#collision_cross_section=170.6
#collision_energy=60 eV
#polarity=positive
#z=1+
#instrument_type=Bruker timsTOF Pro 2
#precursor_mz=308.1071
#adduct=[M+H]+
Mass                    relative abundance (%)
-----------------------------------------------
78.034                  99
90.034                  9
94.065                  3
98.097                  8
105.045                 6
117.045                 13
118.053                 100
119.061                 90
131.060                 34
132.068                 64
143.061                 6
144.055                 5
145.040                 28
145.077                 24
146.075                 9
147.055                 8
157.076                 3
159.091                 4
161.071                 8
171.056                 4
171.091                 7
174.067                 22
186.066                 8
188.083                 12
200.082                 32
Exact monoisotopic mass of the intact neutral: 307.0991
Formulas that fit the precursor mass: C8H16F3N3O6 (+2.3 ppm), C14H17N3O3S (+2.5 ppm), C12H22NO4PS (-2.9 ppm), C8H18N7O2PS (+5.8 ppm); 45 CHNOPSFCl formulas within 10 ppm
From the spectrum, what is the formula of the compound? C14H17N3O3S
Output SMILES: CC1(C)CN(C(=O)c2cnc3ccccn23)CCS1(=O)=O
